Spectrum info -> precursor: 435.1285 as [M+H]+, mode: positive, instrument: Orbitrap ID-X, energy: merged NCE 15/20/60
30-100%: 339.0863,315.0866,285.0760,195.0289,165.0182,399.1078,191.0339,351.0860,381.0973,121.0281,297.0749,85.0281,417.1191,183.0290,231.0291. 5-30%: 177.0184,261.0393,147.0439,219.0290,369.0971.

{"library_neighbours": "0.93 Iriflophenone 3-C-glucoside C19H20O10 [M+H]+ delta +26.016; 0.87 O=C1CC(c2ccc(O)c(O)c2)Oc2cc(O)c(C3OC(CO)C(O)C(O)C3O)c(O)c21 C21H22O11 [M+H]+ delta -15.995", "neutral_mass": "434.1213", "candidate_formulas": "C21H22O10 (-0.2 ppm), C17H27ClN4O3S2 (-0.2 ppm), C16H26Cl2F6O2 (-0.4 ppm), C16H24F5N2O2PS (-0.9 ppm), C14H19F5N4O6 (-2.9 ppm); 135 CHNOPSFCl formulas within 5 ppm", "formula": "C21H22O10", "precursor_ion": "C21H23O10+", "fragments": "399.1078 C21H19O8+, 351.0860 C20H15O6+, 339.0863 C19H15O6+, 315.0866 C17H15O6+, 285.0760 C16H13O5+, 195.0289 C9H7O5+, 191.0339 C10H7O4+, 165.0182 C8H5O4+", "smiles": "O=C1CC(c2ccc(O)cc2)Oc2cc(O)c(C3OC(CO)C(O)C(O)C3O)c(O)c21", "name": "Naringenin-6-C-glucoside"}
